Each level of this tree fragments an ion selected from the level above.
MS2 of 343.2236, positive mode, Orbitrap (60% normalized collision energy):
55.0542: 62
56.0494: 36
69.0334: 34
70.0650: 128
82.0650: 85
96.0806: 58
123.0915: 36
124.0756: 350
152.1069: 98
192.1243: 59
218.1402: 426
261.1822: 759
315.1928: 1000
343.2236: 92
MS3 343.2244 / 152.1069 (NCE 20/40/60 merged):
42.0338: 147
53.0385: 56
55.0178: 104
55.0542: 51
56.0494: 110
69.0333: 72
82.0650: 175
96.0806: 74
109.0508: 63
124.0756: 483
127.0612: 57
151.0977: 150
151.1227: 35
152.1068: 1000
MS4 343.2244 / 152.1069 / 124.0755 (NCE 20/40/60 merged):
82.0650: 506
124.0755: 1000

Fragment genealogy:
C18H27N6O+, minus C9H13N5 gives C9H14NO+, minus C2H4 gives C7H10NO+
- Ionized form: [M+H]+
- Formula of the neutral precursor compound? C18H26N6O
- Structure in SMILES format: CCCc1cc(N2CCN(C(=O)C3CCC3)CC2)nc2nnc(C)n12
- Title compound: 1-CYCLOBUTANECARBONYL-4-{3-METHYL-5-PROPYL-[1,2,4]TRIAZOLO[4,3-A]PYRIMIDIN-7-YL}PIPERAZINE
